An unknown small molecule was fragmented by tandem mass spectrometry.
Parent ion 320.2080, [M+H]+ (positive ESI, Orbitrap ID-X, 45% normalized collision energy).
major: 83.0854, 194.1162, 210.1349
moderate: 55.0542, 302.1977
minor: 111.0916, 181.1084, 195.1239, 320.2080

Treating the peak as [M+H]+ leaves a neutral of 320.2080 - 1.0073 = 319.2007 Da.
Note: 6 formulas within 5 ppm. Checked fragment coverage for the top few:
C16H25N5O2 -0.3 ppm, 100%
C16H33NOS2 +1.1 ppm, 98%
C11H26ClN9 +2.4 ppm, 95%
C15H29NO6 +3.9 ppm, 29%
C13H26FN5O3 -3.9 ppm, 36%
The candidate C16H25N5O2 wins on explained fragment intensity; error -0.3 ppm, RDBE 7.
What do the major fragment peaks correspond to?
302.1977 C16H24N5O+, loss of water (H2O)
210.1349 C9H16N5O+, loss of C7H10O
194.1162 C9H14N4O+, loss of C7H12NO
83.0854 C6H11+, loss of C10H15N5O2
55.0542 C4H7+, loss of C12H19N5O2
Rough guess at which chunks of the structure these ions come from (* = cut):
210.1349 *NCc1nc(OC)nc(N2CCCC2)n1
194.1162 *Cc1nc(OC)nc(N2CCCC2)n1
83.0854 *C1CCCCC1
Taken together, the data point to COc1nc(CNC(=O)C2CCCCC2)nc(N2CCCC2)n1 (C16H25N5O2).
